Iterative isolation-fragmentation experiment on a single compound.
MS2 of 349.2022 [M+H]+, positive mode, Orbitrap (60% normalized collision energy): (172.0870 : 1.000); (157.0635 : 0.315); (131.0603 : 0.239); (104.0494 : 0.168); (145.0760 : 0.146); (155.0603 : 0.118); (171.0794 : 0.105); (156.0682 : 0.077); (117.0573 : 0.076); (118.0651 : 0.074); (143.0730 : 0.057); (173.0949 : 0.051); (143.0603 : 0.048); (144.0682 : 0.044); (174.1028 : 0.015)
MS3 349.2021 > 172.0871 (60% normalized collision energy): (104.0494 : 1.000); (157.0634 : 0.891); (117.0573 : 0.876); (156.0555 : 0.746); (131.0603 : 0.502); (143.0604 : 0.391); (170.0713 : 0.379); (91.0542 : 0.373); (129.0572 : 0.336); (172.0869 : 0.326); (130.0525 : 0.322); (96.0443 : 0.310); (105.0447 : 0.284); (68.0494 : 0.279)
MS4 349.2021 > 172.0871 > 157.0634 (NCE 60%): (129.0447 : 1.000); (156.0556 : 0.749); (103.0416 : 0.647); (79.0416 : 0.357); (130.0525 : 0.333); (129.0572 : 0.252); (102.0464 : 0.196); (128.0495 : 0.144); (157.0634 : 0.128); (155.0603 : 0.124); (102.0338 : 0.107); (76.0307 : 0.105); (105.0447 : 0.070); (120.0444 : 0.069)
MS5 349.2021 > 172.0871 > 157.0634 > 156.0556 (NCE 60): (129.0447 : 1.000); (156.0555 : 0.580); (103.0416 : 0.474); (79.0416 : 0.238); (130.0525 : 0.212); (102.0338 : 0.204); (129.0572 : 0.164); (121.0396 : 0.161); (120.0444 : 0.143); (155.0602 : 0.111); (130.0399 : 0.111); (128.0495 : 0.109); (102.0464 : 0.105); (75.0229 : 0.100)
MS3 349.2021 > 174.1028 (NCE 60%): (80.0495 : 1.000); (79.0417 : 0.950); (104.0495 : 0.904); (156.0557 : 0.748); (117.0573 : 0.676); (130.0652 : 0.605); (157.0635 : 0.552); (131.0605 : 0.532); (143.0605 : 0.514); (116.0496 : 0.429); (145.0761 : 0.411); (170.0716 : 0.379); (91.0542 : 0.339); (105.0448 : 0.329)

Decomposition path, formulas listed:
C21H25N4O+ -(C11H15NO)-> C10H10N3+ -(CH3)-> C9H7N3+ -(H)-> C9H6N3+
C21H25N4O+ -(C11H13NO)-> C10H12N3+
Question: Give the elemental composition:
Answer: C21H24N4O
Question: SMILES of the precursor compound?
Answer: Cn1cc(CNCC2(O)CCCc3ccccc32)c(-c2ccncc2)n1
